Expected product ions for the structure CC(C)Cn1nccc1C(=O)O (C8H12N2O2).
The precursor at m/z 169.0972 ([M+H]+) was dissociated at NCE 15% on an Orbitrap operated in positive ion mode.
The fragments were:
57.070 Th / 32.4 <C4H9+>
95.024 Th / 94.5 <C4H3N2O+>
113.034 Th / 100.0 <C4H5N2O2+>
151.086 Th / 2.2 <C8H11N2O+>
169.097 Th / 44.9 <C8H13N2O2+>
